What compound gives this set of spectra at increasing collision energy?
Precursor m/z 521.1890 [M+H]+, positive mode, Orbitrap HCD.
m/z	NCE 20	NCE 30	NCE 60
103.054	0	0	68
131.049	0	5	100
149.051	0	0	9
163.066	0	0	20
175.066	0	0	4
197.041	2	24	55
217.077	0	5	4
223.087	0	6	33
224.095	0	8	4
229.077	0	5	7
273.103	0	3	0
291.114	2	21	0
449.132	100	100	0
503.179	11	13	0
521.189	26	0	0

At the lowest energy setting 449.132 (C22H20F3N2O5+) is the base peak; at the highest, 131.049 (C9H7O+) is.
- Which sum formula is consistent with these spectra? C26H27F3N2O6
- What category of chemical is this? N-alkylindoles
- Which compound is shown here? Tezacaftor
- Top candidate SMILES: CC(C)(CO)c1cc2cc(NC(=O)C3(c4ccc5c(c4)OC(F)(F)O5)CC3)c(F)cc2n1CC(O)CO
